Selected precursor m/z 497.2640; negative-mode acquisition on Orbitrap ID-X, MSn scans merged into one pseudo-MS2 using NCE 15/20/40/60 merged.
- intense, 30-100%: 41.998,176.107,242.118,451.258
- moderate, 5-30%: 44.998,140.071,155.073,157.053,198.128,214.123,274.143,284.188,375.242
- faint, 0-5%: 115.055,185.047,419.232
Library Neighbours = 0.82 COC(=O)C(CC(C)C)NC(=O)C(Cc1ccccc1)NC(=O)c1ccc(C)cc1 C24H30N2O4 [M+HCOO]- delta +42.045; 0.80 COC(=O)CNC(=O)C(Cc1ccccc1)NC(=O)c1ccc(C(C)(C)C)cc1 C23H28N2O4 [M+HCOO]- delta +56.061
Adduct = [M+HCOO]-
Formula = C27H36N2O4
Fragments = 451.258 C27H35N2O4-, 375.242 C25H31N2O-, 274.143 C16H20NO3-, 242.118 C15H16NO2-, 198.128 C14H16N-, 176.107 C11H14NO-, 140.071 C7H10NO2-, 41.998 CNO-
Diagnostic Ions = 41.998 = cyanate
Smiles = COC(=O)C(CC(C)C)NC(=O)C(Cc1ccccc1)NC(=O)c1ccc(C(C)(C)C)cc1
